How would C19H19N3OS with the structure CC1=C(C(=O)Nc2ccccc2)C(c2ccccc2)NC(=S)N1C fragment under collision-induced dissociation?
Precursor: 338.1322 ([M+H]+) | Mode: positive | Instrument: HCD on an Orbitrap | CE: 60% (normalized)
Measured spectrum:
56.0492:999 98.0596:71 104.0491:23 118.0647:22 128.0618:25 129.0696:84 131.0489:28 158.0963:23 182.0965:112
